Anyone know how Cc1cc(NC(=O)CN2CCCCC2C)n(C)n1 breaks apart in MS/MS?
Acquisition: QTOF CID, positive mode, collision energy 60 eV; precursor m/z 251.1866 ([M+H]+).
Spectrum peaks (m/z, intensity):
82.066 2 C5H8N+
83.086 8 C6H11+
84.081 13 C5H10N+
95.061 2 C5H7N2+
95.086 3 C7H11+
112.112 100 C7H14N+
124.089 2 C6H10N3+
Collision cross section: 161.6
